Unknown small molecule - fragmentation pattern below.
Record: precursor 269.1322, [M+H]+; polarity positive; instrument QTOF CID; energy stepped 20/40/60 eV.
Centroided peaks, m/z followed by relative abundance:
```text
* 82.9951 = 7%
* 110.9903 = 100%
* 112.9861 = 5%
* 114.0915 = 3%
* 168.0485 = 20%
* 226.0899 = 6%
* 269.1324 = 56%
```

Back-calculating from [M+H]+, 269.1322 - 1.0073 yields a neutral mass of 268.1249 Da.
Candidates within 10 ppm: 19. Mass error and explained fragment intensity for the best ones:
C11H14F2N6 +0.5 ppm, 5%
C13H20N2O2S +1.4 ppm, 96%
C8H21ClN6S +4.6 ppm, 90%
C10H18F2N2O4 +5.4 ppm, 7%
Given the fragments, C13H20N2O2S is the most plausible formula (+1.4 ppm; RDBE 5).
Fragment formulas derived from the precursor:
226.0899 C11H16NO2S+, loss of C2H5N
168.0485 C8H10NOS+, loss of C5H11NO
110.9903 C5H3OS+, loss of C8H18N2O
82.9951 C4H3S+, loss of C9H18N2O2
Bond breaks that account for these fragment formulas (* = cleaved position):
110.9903 *C(=O)c1cccs1
82.9951 *c1cccs1
With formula C13H20N2O2S, the structure that explains the spectrum is C1CN(CCCO)CCN(C(=O)c2cccs2)C1.
